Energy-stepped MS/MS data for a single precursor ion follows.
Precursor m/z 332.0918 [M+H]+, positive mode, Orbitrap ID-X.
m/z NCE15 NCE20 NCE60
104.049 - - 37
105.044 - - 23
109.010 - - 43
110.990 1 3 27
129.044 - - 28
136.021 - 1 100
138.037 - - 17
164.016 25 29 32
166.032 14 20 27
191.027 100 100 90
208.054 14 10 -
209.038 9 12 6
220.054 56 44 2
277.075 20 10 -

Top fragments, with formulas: 220.054 C10H10N3OS+; 208.054 C9H10N3OS+; 166.032 C8H8NOS+; 164.016 C8H6NOS+; 138.037 C7H8NS+; 136.021 C7H6NS+. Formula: C13H13N7O2S. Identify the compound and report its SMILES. Cc1noc(CNC(=O)c2c(-n3cnnn3)sc3c2CCC3)n1.
